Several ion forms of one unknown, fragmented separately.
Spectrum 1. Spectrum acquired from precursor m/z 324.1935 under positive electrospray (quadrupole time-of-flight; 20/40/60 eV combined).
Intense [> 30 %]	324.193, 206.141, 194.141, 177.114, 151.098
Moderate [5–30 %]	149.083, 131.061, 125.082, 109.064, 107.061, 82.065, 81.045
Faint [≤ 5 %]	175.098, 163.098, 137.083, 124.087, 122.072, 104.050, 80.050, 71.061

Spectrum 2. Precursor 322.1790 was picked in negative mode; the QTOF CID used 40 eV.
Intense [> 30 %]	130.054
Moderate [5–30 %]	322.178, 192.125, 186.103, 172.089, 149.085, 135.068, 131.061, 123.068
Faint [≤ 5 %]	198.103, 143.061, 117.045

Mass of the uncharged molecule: 323.1862 from 324.1935 as [M+H]+; 323.1863 from 322.1790 as [M-H]-.
Question: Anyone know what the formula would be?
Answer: C17H21N7
Question: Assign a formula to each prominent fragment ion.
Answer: from the [M-H]- precursor, 192.125 C9H14N5-, 135.068 C6H7N4-, 131.061 C8H7N2-, 130.054 C8H6N2-, 123.068 C5H7N4-
Question: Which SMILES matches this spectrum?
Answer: CNc1cc(N2CCN(Cc3nc4ccccc4[nH]3)CC2)ncn1
